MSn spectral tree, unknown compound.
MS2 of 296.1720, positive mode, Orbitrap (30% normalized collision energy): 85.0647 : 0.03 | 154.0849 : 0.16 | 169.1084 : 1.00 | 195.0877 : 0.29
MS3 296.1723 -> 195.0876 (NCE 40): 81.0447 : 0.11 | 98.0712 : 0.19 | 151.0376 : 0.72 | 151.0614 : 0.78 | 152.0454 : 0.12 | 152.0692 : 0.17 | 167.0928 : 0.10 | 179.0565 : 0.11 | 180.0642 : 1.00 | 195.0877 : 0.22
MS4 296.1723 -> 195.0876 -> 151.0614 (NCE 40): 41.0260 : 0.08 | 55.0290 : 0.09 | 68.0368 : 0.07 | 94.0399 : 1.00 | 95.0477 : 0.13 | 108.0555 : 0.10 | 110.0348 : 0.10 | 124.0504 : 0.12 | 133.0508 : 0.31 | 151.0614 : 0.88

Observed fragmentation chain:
C13H22N5O3+ -(C5H11NO)-> C8H11N4O2+ -(C2H4O)-> C6H7N4O+
Which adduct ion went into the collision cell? [M+H]+
Formula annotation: C13H21N5O3
Structural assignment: COc1ncnc(N(C)C)c1NC(=O)NC1(C)CCOC1
